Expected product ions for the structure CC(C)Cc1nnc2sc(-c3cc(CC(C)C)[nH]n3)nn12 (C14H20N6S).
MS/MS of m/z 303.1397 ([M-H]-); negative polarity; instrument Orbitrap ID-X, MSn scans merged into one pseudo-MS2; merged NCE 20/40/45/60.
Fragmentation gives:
High: m/z 105.0332 / 148.0879 / 303.1397 [C14H19N6S-]
Mid: m/z 77.0270 / 119.0363 / 120.0441 / 162.0908 / 260.0848 [C11H12N6S-]
Low: m/z 50.0035 [C3N-] / 57.9754
